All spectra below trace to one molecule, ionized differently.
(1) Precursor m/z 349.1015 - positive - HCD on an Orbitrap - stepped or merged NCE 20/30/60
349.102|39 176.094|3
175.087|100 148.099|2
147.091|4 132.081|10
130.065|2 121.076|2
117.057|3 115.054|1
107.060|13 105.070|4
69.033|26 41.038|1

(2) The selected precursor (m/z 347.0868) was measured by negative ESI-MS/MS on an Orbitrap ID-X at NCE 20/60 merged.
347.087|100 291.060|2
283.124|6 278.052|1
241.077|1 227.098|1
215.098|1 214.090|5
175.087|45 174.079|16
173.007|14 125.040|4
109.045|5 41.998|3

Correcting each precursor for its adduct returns 348.0942 from 349.1015 as [M+H]+, 348.0941 from 347.0868 as [M-H]-.
Q: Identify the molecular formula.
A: C17H17FN2O3S
Q: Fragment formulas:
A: from the [M+H]+ precursor, 175.087 C10H11N2O+; 147.091 C9H11N2+; 132.081 C9H10N+; 107.060 C6H7N2+; 69.033 C4H5O+
Q: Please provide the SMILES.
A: Cc1cc(S(=O)(=O)Nc2ccc(N3CCCC3=O)cc2)ccc1F
